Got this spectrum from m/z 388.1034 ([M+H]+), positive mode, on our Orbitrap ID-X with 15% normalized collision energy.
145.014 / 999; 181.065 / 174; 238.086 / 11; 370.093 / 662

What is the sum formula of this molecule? C20H21NO3S2. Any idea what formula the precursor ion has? C20H22NO3S2+. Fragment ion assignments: 370.093 C20H20NO2S2+; 181.065 C13H9O+; 145.014 C6H9S2+. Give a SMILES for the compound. O=C(NCC1(O)CSCCSC1)C1c2ccccc2Oc2ccccc21.
